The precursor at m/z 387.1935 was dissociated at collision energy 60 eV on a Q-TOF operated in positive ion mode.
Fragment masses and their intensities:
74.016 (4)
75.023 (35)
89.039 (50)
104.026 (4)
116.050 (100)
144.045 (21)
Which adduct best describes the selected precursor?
[M+H]+
Give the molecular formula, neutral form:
C22H22N6O
Structure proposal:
N#Cc1ccc(CN2CCCN(C(=O)c3cccc(-n4ccnn4)c3)CC2)cc1
Compound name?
4-({4-[3-(1H-1,2,3-triazol-1-yl)benzoyl]-1,4-diazepan-1-yl}methyl)benzonitrile
